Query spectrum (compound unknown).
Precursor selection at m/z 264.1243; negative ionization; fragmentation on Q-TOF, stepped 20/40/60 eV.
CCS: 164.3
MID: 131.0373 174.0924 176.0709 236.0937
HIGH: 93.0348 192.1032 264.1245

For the [M-H]- case the neutral comes to 264.1243 + 1.0073 = 265.1316 Da.
13 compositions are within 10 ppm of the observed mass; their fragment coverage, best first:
C14H19NO4 +0.6 ppm, 100%
C7H16FN7O3 +6.5 ppm, 100%
C12H16FN5O -8.7 ppm, 100%
C8H20N5O3P +4.5 ppm, 93%
Candidate C14H19NO4 preferred (+0.6 ppm, RDBE 6); candidates such as C7H16FN7O3 achieve the same coverage only with more heteroatom kinds.
Working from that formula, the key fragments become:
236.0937 C12H14NO4-, loss of ethylene (C2H4)
192.1032 C11H14NO2-, loss of C3H4O2
176.0709 C10H10NO2-, loss of C4H8O2
174.0924 C11H12NO-, loss of C3H6O3
131.0373 C8H5NO-, loss of C6H13O3
93.0348 C6H5O-, loss of C8H13NO3
Substructures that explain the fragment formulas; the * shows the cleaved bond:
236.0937 *Oc1ccccc1C(=O)NC(C(=O)O)C(C)C
192.1032 *Oc1ccccc1C(=O)NC(*)C(C)C
176.0709 *C(*)NC(=O)c1ccccc1OCC
174.0924 *c1ccccc1C(=O)NC(*)C(C)C
The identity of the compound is CCOc1ccccc1C(=O)NC(C(=O)O)C(C)C, formula C14H19NO4.
